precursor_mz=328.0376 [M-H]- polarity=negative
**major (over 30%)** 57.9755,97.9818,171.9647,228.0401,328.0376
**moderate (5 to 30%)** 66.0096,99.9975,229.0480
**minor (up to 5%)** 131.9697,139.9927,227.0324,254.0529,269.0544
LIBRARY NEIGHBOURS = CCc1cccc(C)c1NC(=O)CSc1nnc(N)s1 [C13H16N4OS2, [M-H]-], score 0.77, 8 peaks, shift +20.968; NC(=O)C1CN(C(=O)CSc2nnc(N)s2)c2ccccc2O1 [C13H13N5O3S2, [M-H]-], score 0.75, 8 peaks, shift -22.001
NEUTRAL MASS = 329.0439
FORMULA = C11H15N5OS3
SMILES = c1(C(C)(C)C)csc(NC(=O)CSc2nnc(N)s2)n1
INSTRUMENT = Orbitrap ID-X
COLLISION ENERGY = NCE 20%
